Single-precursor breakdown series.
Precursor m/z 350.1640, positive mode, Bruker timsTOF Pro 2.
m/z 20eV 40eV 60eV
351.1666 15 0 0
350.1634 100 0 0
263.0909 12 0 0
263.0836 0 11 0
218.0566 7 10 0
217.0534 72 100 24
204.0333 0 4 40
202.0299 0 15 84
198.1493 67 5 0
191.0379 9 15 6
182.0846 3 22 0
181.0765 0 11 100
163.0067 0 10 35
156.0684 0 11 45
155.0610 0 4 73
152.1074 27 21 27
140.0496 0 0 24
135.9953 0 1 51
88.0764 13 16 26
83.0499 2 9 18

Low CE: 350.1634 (C18H25ClN3O2+) most intense. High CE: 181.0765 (C12H9N2+) most intense.
Question: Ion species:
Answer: [M+H]+
Question: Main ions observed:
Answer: 217.0534 C12H10ClN2+; 204.0333 C10H7ClN3+; 198.1493 C11H20NO2+; 191.0379 C10H8ClN2+; 182.0846 C12H10N2+; 181.0765 C12H9N2+; 163.0067 C8H4ClN2+; 156.0684 C10H8N2+
Question: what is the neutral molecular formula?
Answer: C18H24ClN3O2
Question: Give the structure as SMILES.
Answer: CCOC1CC(CNc2ccc(C#N)c(Cl)c2)(N2CCOCC2)C1
